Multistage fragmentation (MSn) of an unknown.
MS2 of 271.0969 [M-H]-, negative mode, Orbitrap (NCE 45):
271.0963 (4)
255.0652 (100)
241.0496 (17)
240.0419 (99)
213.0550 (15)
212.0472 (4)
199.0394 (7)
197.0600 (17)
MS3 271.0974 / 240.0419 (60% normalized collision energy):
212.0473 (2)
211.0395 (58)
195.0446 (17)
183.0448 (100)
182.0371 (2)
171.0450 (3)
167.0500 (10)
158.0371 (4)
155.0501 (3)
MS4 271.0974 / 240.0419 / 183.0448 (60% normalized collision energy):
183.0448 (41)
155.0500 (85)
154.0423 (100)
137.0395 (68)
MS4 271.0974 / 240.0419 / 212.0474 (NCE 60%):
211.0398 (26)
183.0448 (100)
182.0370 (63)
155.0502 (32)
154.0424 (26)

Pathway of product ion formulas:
C16H15O4-, minus C2H7 gives C14H8O4-, minus CO gives C13H8O3-
Formula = C16H16O4
Class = Phenylpropanoids and polyketides / Stilbenes
Smiles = COc1cc(C=Cc2ccc(O)c(O)c2)cc(OC)c1
Name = 3'-Hydroxypterostilbene
